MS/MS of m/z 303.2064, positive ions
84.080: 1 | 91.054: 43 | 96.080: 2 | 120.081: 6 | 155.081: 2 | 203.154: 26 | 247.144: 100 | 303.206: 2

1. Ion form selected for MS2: [M+H]+
2. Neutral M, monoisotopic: 302.1994
3. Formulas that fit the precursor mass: C18H26N2O2 (-1.0 ppm), C13H27ClN6 (+1.8 ppm), C11H23FN8O (+4.1 ppm); 7 CHNOPSFCl formulas within 5 ppm
4. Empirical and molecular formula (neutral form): C18H26N2O2
5. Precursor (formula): C18H27N2O2+
6. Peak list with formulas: 247.144 C14H19N2O2+; 203.154 C13H19N2+; 120.081 C8H10N+; 91.054 C7H7+
7. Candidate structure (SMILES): CC(C)(C)OC(=O)N1CCC2(CN(Cc3ccccc3)C2)C1
8. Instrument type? Orbitrap ID-X
9. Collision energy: NCE 30
